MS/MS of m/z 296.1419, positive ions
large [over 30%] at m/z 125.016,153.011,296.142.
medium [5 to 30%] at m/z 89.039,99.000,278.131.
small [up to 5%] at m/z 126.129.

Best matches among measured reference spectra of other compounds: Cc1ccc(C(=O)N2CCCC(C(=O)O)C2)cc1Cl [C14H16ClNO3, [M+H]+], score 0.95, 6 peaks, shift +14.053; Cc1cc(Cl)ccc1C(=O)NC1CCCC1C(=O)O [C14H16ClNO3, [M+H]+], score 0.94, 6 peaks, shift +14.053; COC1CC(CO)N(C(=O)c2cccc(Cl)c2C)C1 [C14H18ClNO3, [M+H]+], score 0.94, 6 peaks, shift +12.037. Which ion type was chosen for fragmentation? [M+H]+. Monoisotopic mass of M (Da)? 295.1339. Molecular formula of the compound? C16H22ClNO2. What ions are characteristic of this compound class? 125.016 = chlorobenzyl. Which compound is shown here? 1-(4-chloro-3-methylbenzoyl)-6,6-dimethylazepan-4-ol. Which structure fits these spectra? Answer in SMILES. Cc1cc(C(=O)N2CCC(O)CC(C)(C)C2)ccc1Cl. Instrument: Bruker timsTOF Pro 2. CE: 20/40/60 eV combined. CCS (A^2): 169.6.
